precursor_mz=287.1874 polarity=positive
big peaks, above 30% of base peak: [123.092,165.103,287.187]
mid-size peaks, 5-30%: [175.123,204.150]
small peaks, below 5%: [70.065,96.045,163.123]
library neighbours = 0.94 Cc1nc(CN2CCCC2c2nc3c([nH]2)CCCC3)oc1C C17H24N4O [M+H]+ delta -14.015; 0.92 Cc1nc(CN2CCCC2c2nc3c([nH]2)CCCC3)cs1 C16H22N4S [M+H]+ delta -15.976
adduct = [M+H]+
candidate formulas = C13H23FN4O2 (-1.3 ppm), C16H22N4O (+2.7 ppm), C15H27ClN2O (-3.7 ppm), C16H30S2 (+4.3 ppm); 11 CHNOPSFCl formulas within 10 ppm
formula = C16H22N4O
smiles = Cc1cnc(CN2CCCC2c2nc3c([nH]2)CCCC3)o1
instrument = Bruker timsTOF Pro 2
collision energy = 20 eV
ccs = 169.7
